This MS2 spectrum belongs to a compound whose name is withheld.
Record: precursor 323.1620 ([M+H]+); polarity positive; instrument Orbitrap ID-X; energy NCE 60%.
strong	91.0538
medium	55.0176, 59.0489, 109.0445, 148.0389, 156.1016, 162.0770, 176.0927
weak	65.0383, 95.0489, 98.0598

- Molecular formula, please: C17H18N6O
- Deduced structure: Cn1ncc2c(N3CCN(Cc4ccccc4)C(=O)C3)ncnc21
